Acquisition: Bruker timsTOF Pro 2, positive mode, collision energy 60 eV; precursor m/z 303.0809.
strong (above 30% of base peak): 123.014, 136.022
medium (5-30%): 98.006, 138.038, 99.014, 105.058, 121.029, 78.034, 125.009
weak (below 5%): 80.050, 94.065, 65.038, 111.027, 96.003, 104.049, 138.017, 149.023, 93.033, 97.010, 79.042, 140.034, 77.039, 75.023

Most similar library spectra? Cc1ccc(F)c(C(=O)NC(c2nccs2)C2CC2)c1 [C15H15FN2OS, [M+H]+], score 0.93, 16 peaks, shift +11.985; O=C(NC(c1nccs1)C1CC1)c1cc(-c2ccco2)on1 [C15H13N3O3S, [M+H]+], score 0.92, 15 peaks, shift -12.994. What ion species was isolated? [M+H]+. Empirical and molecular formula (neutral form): C15H14N2O3S. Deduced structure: O=C(O)c1cccc(C(=O)NC(c2nccs2)C2CC2)c1.
